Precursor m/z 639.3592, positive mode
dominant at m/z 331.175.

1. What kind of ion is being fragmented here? [2M+Na]+
2. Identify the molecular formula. C15H24N4O3
3. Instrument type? Bruker timsTOF Pro 2
4. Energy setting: 20 eV
5. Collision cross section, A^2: 240.6
